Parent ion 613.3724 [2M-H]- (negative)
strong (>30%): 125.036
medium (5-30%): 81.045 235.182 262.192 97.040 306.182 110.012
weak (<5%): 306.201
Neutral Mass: 307.1896
Formula: C16H25N3O3
Fragments: 306.182 C16H24N3O3-, 262.192 C15H24N3O-, 125.036 C5H5N2O2-, 97.040 C4H5N2O-, 81.045 C4H5N2-
Rdbe: 6
Smiles: CC(C)CCC1CCCC1NC(=O)c1cc(C(=O)O)nn1C
Name: 1-methyl-5-{[2-(3-methylbutyl)cyclopentyl]carbamoyl}-1H-pyrazole-3-carboxylic acid
Instrument: Bruker timsTOF Pro 2
Collision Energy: 60 eV
Ccs: 247.8
